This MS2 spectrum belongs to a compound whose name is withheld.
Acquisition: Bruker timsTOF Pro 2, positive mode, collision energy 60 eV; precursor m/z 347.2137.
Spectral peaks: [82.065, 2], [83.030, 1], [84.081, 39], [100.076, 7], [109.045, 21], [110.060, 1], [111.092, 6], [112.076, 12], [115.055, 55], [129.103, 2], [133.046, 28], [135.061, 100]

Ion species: [M+H]+. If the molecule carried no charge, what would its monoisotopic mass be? 346.2057. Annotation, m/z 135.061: C9H8F+. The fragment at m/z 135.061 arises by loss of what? C11H20N2O2. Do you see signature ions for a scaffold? 109.045 = fluorobenzyl, 84.081 = tetrahydropyridinium (piperidine type). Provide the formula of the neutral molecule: C20H27FN2O2. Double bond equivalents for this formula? 8. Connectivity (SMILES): CC(C)(C)C(=O)N1CCCC(C(=O)NC2CCc3c(F)cccc32)C1.
